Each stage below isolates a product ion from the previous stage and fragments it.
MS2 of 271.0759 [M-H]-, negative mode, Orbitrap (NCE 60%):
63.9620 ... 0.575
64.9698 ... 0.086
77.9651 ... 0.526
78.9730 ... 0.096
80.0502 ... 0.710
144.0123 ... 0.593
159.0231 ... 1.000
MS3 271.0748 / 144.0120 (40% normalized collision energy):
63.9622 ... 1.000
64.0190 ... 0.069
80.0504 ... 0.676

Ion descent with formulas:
C11H15N2O4S-, minus C6H9NO2 gives C5H6NO2S-
{"formula": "C11H16N2O4S", "smiles": "Cn1ccc(S(=O)(=O)N2CCC(C(=O)O)CC2)c1"}
